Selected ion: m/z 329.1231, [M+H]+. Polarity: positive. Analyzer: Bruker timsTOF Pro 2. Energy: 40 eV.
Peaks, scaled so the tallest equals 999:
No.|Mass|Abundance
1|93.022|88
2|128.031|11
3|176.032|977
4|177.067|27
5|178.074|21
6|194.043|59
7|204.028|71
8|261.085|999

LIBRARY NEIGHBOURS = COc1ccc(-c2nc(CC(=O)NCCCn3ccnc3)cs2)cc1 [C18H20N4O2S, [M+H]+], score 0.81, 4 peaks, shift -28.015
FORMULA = C14H15F3N4O2
RDBE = 8
SMILES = CN(CCn1cccn1)C(=O)c1cccc(OCC(F)(F)F)n1
